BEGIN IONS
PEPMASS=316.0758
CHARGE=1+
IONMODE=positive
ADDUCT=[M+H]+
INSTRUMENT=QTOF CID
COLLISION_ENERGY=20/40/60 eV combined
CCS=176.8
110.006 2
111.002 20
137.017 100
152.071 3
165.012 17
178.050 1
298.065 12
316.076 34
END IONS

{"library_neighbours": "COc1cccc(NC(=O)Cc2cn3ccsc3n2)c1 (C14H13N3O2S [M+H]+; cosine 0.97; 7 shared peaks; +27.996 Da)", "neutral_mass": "315.0678", "formula": "C15H13N3O3S", "precursor_ion": "C15H14N3O3S+", "neutral_losses": "H2O (water) to 298.065", "smiles": "O=C(Cc1cn2ccsc2n1)Nc1ccc2c(c1)OCCO2"}
